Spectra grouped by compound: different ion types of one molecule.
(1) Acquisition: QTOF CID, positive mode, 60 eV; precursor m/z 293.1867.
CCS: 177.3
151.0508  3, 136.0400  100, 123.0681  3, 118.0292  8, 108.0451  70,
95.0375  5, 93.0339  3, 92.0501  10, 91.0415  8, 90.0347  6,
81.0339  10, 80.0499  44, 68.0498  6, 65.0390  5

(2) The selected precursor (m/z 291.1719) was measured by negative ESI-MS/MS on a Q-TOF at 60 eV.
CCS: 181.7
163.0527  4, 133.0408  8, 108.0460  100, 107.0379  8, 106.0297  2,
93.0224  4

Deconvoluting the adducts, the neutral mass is 292.1794 from 293.1867 as [M+H]+, 292.1792 from 291.1719 as [M-H]-.
Formula	C16H24N2O3
Fragments	from the [M-H]- precursor, 163.0527 C8H7N2O2-; 133.0408 C7H5N2O-; 108.0460 C6H6NO-; 107.0379 C6H5NO-; 93.0224 C5H3NO-
Smiles	Cc1cc(=O)[nH]cc1C(=O)NCC1CCOC1C(C)(C)C
